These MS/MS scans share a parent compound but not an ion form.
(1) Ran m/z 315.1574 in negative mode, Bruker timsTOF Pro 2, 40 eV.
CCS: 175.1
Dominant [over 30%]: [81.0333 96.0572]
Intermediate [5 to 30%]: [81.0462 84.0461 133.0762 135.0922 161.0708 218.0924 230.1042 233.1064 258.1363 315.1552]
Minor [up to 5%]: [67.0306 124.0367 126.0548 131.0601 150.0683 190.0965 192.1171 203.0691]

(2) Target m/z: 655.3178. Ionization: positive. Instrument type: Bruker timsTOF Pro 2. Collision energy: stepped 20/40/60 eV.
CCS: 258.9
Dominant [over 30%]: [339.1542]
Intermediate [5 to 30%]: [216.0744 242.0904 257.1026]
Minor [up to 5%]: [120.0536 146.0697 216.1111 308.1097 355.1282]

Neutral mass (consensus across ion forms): 316.1647 from 315.1574 as [M-H]-; 316.1643 from 655.3178 as [2M+Na]+
Formula: C15H20N6O2
Fragments: from the [M-H]- precursor, 258.1363 C13H16N5O-, 135.0922 C8H11N2-, 96.0572 C4H6N3-, 84.0461 C4H6NO-, 81.0333 C5H5O-
Smiles: n1(C)ccnc1NC(=O)C1CCC(=O)N(C)C1c1nccn1C
